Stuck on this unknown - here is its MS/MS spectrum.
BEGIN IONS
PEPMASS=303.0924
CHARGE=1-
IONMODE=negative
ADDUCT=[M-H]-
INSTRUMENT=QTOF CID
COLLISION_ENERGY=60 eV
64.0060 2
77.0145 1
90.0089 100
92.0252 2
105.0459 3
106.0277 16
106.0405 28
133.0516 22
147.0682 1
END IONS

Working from [M-H]-: M = 303.0924 + 1.0073 = 304.0997 Da.
Neutral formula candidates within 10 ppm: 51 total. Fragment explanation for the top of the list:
C12H10F2N8 +0.1 ppm, 100%
C14H16N4O2S +0.9 ppm, 100%
C9H11F3N8O -3.7 ppm, 100%
C9H17ClN8S +3.7 ppm, 100%
C10H16N4O7 -7.3 ppm, 100%
C12H10F2N8 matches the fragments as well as C14H16N4O2S; still, the formula is C14H16N4O2S (+0.9 ppm, RDBE 9).
Explained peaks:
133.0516 C6H5N4-, loss of C8H10O2S
105.0459 C6H5N2-, loss of C8H10N2O2S
90.0089 C4N3-, loss of C10H15NO2S
Fragment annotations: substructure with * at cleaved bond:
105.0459 *c1cn(C(C)C)nc1*
90.0089 *c1nn(*)cc1C#N
Spectrum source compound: CC(C)n1cc(C#N)c(NS(=O)(=O)Cc2ccccc2)n1, C14H16N4O2S.
